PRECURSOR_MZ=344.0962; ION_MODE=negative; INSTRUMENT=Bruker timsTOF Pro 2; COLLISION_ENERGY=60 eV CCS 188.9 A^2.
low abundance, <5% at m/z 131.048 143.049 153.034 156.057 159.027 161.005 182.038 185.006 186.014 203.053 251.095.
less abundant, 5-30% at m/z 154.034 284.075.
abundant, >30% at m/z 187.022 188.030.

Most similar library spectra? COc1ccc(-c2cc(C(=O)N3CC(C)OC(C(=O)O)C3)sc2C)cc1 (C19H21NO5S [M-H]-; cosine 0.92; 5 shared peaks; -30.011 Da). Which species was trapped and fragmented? [M-H]-. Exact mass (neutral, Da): 345.1035. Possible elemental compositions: C18H19NO4S (0.0 ppm), C12H18F3NO7 (-0.2 ppm), C11H14ClF2N9 (+1.7 ppm), C17H17FN3O2P (-2.2 ppm), C12H25Cl2N3O2S (-2.8 ppm); 73 CHNOPSFCl formulas within 10 ppm. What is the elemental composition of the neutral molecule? C18H19NO4S. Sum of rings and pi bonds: 10. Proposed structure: COc1ccc(-c2cc(C(=O)N3CCCC3C(=O)O)sc2C)cc1. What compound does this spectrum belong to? (2R)-1-[4-(4-methoxyphenyl)-5-methylthiophene-2-carbonyl]pyrrolidine-2-carboxylic acid.
